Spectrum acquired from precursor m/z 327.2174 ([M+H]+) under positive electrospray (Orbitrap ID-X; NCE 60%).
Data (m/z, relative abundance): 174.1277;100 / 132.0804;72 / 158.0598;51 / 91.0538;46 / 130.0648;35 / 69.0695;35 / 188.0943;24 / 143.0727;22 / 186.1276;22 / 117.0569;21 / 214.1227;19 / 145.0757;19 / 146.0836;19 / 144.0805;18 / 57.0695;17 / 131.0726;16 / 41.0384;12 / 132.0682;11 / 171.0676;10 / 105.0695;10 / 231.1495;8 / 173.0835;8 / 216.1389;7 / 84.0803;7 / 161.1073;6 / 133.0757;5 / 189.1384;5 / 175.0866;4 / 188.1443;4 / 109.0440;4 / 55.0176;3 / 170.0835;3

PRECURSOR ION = C19H27N4O+
FRAGMENTS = 105.0695 C8H9+; 91.0538 C7H7+; 69.0695 C5H9+; 57.0695 C4H9+; 41.0384 C3H5+
DIAGNOSTIC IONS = 91.0538 = benzyl/tropylium; 57.0695 = butyl cation
FORMULA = C19H26N4O
GROUPS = amide; benzene ring
SMILES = CCCCc1ccc(-n2nnc(C(=O)NC3CCCC3)c2C)cc1
